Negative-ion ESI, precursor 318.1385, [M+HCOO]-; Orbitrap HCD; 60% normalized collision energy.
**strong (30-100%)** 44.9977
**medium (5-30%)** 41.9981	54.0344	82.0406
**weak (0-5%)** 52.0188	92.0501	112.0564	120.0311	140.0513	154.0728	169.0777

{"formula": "C11H17F2N5O", "smiles": "Cn1nncc1CNC(=O)NC1CCC(F)(F)CC1"}
